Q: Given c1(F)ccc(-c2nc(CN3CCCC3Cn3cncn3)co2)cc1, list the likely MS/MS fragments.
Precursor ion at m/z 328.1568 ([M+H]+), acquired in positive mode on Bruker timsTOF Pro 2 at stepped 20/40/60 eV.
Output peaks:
peak_mz|height|ion
121.0454|1.00|
259.1250|0.80|C15H16FN2O+
176.0514|0.28|C10H7FNO+
148.0565|0.24|C9H7FN+
101.0389|0.19|
328.1573|0.15|C17H19FN5O+
123.0247|0.02|
